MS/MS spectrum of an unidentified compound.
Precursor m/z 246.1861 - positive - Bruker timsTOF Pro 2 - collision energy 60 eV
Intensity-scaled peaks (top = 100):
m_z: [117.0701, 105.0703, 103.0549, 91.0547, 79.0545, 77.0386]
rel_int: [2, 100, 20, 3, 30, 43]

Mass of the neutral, [M+H]+ basis: 246.1861 - 1.0073 = 245.1788 Da
3 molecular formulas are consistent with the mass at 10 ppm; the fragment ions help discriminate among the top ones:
C13H24FNO2 -1.2 ppm, 0%
C16H23NO +3.5 ppm, 100%
C9H20FN7 +9.8 ppm, 15%
Fragment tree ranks C16H23NO first (+3.5 ppm, RDBE 6).
Peak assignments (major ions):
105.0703 C8H9+, loss of C8H15NO
103.0549 C8H7+, loss of C8H17NO
91.0547 C7H7+, loss of C9H17NO; benzyl/tropylium
79.0545 C6H7+, loss of C10H17NO
77.0386 C6H5+, loss of C10H19NO; phenyl
Verdict: CCC(NC1C=CC(CO)C1)c1ccc(C)cc1 (formula C16H23NO).
